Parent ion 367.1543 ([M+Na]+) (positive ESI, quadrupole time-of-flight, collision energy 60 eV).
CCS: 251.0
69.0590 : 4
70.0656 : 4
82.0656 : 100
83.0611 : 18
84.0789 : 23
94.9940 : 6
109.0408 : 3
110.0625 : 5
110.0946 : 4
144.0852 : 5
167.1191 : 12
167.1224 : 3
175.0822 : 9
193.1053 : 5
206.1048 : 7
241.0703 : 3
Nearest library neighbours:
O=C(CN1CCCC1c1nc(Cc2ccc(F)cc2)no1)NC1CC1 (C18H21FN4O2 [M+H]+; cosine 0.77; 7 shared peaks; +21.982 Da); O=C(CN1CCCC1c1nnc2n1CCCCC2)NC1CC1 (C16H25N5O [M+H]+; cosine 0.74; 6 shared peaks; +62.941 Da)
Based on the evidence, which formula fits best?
C18H21FN4O2
Is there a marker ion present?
70.0656 = pyrrolinium (proline/pyrrolidine immonium)
Any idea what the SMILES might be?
C=CCNC(=O)CN1CCCC1c1nc(Cc2ccc(F)cc2)no1
